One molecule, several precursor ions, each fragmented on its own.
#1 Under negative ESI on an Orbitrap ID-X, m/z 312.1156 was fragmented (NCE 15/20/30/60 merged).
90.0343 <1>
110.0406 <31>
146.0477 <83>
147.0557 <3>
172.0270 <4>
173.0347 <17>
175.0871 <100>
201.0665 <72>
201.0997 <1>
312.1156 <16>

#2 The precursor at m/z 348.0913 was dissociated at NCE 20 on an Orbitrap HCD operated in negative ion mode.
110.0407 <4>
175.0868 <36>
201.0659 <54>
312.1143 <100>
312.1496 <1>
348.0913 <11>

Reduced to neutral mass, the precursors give 313.1229 from 312.1156 as [M-H]-; 313.1219 from 348.0913 as [M+Cl]-.
What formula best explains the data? C17H16FN3O2. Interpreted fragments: from the [M+Cl]- precursor, 312.1143 C17H15FN3O2-, 201.0659 C11H9N2O2-, 175.0868 C10H11N2O-, 110.0407 C6H5FN-. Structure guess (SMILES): CCN1C(=O)Cc2cc(NC(=O)Nc3ccc(F)cc3)ccc21.
